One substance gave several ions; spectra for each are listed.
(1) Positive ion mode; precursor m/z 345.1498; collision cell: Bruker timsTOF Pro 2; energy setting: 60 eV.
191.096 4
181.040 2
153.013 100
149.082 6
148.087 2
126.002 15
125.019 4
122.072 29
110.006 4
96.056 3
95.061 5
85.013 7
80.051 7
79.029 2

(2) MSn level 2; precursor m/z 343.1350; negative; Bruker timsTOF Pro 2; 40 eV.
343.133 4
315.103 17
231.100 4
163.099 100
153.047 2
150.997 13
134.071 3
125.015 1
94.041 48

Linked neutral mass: 344.1425 from 345.1498 as [M+H]+; 344.1423 from 343.1350 as [M-H]-
Formula: C16H20N6OS
Fragments: from the [M+H]+ precursor, 153.013 C6H5N2OS+, 149.082 C7H9N4+, 125.019 C5H5N2S+, 122.072 C6H8N3+, 95.061 C5H7N2+
Smiles: O=C(Nc1nc(C2CCC2)cs1)N1CCN(c2ncccn2)CC1
Name: N-(4-cyclobutyl-1,3-thiazol-2-yl)-4-(pyrimidin-2-yl)piperazine-1-carboxamide
